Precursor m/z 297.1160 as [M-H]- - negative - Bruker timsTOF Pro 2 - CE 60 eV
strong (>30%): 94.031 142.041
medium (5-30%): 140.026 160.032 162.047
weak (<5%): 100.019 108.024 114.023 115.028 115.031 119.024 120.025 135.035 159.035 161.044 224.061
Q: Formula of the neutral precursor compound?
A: C16H15FN4O
Q: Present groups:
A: benzene ring; pyridine; pyrimidine; aryl fluoride
Q: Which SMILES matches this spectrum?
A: CCOc1ncccc1CNc1ncnc2c(F)cccc12
